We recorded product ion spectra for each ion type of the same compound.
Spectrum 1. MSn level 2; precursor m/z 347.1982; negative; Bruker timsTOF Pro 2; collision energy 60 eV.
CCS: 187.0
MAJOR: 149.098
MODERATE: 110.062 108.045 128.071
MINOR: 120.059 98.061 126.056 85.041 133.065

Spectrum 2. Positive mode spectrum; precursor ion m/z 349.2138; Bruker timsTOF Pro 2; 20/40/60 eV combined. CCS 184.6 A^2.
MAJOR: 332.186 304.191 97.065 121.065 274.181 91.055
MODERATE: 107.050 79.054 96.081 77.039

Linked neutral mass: 348.2055 from 347.1982 as [M-H]-, 348.2065 from 349.2138 as [M+H]+
formula	C19H28N2O4
fragments	from the [M+H]+ precursor, 332.186 C19H26NO4+; 304.191 C18H26NO3+; 274.181 C17H24NO2+; 121.065 C8H9O+; 97.065 C6H9O+
smiles	c1(C(C)CC)ccccc1OCC(=O)NCC1(C(N)=O)CCOCC1
